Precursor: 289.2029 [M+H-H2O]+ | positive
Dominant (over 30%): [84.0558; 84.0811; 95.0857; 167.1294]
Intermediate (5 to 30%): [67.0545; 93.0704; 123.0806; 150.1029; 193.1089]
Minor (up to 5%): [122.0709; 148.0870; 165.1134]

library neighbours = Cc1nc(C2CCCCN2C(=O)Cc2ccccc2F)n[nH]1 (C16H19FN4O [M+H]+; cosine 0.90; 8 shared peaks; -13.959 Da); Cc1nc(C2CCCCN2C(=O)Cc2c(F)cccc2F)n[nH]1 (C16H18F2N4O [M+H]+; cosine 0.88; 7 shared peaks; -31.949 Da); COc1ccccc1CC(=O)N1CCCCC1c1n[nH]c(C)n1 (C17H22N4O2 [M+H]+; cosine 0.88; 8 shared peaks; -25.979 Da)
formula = C16H26N4O2
precursor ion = C16H25N4O+
smiles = Cc1nc(C2CCCCN2C(=O)CC2(O)CCCCC2)n[nH]1
instrument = Bruker timsTOF Pro 2
collision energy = 40 eV
ccs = 171.1
